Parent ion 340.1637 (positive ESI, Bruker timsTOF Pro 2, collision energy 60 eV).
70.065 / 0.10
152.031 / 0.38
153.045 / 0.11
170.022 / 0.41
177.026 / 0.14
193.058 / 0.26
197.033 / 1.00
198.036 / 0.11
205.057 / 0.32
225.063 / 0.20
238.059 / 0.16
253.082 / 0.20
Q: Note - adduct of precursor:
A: [M+H]+
Q: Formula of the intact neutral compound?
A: C17H20F3N3O
Q: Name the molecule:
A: 5-{4-[(oxolan-3-yl)methyl]piperazin-1-yl}-2-(trifluoromethyl)benzonitrile
Q: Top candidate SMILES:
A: N#Cc1cc(N2CCN(CC3CCOC3)CC2)ccc1C(F)(F)F
